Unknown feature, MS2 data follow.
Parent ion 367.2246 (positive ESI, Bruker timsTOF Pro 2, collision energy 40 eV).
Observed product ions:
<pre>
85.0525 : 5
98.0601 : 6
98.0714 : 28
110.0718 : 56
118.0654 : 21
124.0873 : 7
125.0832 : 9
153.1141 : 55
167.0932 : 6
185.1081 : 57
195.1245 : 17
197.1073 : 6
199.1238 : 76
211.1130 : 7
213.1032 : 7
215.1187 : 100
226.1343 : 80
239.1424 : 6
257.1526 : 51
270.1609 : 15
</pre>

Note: [M+H]+ assumed; M = 367.2246 - 1.0073 = 366.2173 Da.
Tolerance 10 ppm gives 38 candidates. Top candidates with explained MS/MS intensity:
C20H26N6O +1.4 ppm, 100%
C17H27FN6O2 -1.7 ppm, 82%
C18H31N4O2P -3.1 ppm, 81%
C12H30N8O3S +3.2 ppm, 84%
Fragment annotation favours C20H26N6O, with a +1.4 ppm error and RDBE of 11.
Taking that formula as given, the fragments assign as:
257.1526 C13H17N6+, loss of C7H10O
226.1343 C14H16N3+, loss of C6H11N3O
215.1187 C13H15N2O+, loss of C7H12N4
199.1238 C13H15N2+, loss of C7H12N4O
195.1245 C9H15N4O+, loss of C11H12N2
185.1081 C12H13N2+, loss of C8H14N4O
153.1141 C7H13N4+, loss of C13H14N2O
110.0718 C5H8N3+, loss of C15H19N3O
98.0714 C4H8N3+, loss of C16H19N3O
Substructures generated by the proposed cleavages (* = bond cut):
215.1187 *OCC(*)c1c(C)nn(-c2ccccc2)c1C
199.1238 *CC(*)c1c(C)nn(-c2ccccc2)c1C
195.1245 *C1COCCN1Cc1n[nH]c(CC)n1
185.1081 *C(*)c1c(C)nn(-c2ccccc2)c1C
The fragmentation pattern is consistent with CCc1nc(CN2CCOCC2c2c(C)nn(-c3ccccc3)c2C)n[nH]1, formula C20H26N6O.
